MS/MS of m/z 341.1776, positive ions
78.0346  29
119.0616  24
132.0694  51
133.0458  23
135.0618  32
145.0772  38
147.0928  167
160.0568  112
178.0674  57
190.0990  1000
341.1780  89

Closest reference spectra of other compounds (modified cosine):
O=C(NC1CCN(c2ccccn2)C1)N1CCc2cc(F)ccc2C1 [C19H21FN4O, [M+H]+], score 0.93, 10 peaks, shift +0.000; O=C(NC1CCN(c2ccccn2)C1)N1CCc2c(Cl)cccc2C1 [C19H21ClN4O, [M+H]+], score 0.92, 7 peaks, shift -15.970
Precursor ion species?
[M+H]+
State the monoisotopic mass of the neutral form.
340.1699
Give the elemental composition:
C19H21FN4O
For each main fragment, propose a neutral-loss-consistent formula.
190.0990 C10H12N3O+; 178.0674 C10H9FNO+; 160.0568 C10H7FN+; 135.0618 C9H8F+
Connectivity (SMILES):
O=C(NC1CCN(c2ccccn2)C1)N1CCc2ccc(F)cc2C1
Instrument:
Bruker timsTOF Pro 2
Which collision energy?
stepped 20/40/60 eV
Collision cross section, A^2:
181.9
